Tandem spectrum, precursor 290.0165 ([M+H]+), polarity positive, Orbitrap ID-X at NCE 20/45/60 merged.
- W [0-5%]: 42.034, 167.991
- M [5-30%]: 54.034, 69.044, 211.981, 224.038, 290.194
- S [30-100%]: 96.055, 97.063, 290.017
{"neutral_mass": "289.0088", "precursor_ion": "C10H10ClFN3O2S+", "formula": "C10H9ClFN3O2S", "groups": "sulfonamide, benzene ring, pyrazole, aryl fluoride, aryl chloride", "smiles": "N(c1ccn(C)n1)S(=O)(=O)c1cccc(Cl)c1F"}
